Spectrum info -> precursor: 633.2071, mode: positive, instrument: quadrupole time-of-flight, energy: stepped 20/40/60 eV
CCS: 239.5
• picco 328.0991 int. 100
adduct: [2M+Na]+
neutral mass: 305.1086
formula: C16H19NO3S
